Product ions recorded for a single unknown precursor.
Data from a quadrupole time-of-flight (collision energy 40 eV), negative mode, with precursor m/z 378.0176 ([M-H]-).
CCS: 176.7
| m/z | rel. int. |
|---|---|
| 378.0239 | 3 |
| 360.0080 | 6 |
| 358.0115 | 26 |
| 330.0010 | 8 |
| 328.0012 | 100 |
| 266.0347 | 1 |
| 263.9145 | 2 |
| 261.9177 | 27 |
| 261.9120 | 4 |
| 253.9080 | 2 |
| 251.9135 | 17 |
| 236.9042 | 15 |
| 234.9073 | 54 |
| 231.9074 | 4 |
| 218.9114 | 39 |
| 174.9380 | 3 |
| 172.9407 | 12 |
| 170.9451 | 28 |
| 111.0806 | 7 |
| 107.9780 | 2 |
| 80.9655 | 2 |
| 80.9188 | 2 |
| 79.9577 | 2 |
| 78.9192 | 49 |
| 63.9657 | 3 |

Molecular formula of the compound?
C14H19BrFNO3S
What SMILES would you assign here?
O=S(=O)(NCC1(CO)CCCCC1)c1cc(Br)ccc1F
